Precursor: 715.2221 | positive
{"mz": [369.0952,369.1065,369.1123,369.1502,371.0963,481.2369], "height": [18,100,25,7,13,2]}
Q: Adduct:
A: [2M+Na]+
Q: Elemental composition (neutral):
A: C15H20F2N2O3S
Q: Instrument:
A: Bruker timsTOF Pro 2
Q: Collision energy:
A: 40 eV
Q: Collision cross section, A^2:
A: 242.0
